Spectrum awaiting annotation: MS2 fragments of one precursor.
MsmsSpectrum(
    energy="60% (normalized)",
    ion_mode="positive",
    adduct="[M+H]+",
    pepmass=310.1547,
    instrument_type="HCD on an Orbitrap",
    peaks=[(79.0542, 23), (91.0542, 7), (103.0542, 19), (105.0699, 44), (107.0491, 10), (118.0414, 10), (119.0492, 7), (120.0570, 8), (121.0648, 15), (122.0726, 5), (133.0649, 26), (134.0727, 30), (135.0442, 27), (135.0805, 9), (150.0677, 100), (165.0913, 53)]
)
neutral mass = 309.1477
precursor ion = C18H20N3O2+
fragments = 165.0913 C10H13O2+; 150.0677 C9H10O2+; 135.0442 C8H7O2+; 134.0727 C9H10O+; 133.0649 C9H9O+; 105.0699 C8H9+; 103.0542 C8H7+; 79.0542 C6H7+
diagnostic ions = 121.0648 = methoxybenzyl, 107.0491 = hydroxybenzyl
formula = C18H19N3O2
rdbe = 11
groups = methoxy, benzene ring
smiles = COc1ccc(CCNc2cnc3ccccc3n2)cc1OC
